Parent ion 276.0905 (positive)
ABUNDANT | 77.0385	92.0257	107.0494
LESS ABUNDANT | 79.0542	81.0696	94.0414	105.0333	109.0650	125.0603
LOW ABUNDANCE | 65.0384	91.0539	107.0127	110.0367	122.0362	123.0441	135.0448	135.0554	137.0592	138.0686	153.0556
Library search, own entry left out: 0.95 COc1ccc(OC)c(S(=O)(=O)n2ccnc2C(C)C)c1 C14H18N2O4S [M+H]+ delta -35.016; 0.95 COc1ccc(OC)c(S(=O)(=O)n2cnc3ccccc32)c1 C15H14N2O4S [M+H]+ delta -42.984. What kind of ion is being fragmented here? [M+H]+. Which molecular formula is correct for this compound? C11H17NO5S. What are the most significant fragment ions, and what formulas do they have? 125.0603 C7H9O2+; 109.0650 C7H9O+; 107.0494 C7H7O+; 94.0414 C6H6O+; 92.0257 C6H4O+; 81.0696 C6H9+; 79.0542 C6H7+; 77.0385 C6H5+. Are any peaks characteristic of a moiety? 77.0385 = phenyl. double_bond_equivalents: 4. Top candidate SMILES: O=S(=O)(NCCCO)c1cc(OC)ccc1OC. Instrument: Bruker timsTOF Pro 2. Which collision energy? 40 eV. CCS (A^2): 156.8.
